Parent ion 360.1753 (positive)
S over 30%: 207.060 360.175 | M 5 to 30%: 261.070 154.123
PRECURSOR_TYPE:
[M+H]+
What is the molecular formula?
C19H25N3O2S
Structure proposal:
COc1cccc(-n2ccnc2SCCC(=O)NC2CCCCC2)c1
Can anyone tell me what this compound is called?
N-cyclohexyl-3-{[1-(3-methoxyphenyl)-1H-imidazol-2-yl]sulfanyl}propanamide
Instrument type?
Bruker timsTOF Pro 2
Energy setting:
20 eV
Collision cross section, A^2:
195.1
